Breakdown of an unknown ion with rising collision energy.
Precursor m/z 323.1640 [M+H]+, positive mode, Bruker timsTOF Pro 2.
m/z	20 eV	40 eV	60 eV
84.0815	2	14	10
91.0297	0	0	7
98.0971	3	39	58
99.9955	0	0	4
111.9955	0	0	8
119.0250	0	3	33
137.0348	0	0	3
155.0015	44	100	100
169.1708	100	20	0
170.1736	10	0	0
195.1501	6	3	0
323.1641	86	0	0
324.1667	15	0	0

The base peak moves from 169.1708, C10H21N2+, at the lowest energy to 155.0015, C6H4ClN2O+, at the highest.
Base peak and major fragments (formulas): 169.1708 C10H21N2+, 155.0015 C6H4ClN2O+, 98.0971 C6H12N+, 84.0815 C5H10N+. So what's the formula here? C16H23ClN4O. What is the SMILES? C1CN(C(=O)Nc2cncc(Cl)c2)CC1CN1CCCCC1.
